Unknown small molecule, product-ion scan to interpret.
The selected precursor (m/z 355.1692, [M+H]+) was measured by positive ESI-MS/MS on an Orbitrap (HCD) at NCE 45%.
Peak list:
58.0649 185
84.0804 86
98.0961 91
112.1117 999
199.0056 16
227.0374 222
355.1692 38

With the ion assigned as [M+H]+, the free molecule has mass 355.1692 - 1.0073 = 354.1619.
Formula: C17H26N2O4S, +1.7 ppm, RDBE 6 (one of 32 candidates at 5 ppm).
Assigned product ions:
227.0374 C10H11O4S+, loss of C7H16N2
112.1117 C7H14N+, loss of C10H13NO4S
98.0961 C6H12N+, loss of C11H15NO4S
84.0804 C5H10N+, loss of C12H17NO4S
58.0649 C3H8N+, loss of C14H19NO4S
Proposed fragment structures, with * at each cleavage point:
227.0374 *C(=O)c1cc(S(=O)(=O)CC)ccc1OC
112.1117 *CC1CCCN1CC
98.0961 *C1CCCN1CC
58.0649 *CN(*)CC
Annotated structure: Sultopride (C17H26N2O4S), CCN1CCCC1CNC(=O)c1cc(S(=O)(=O)CC)ccc1OC
Class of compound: Benzenesulfonyl compounds
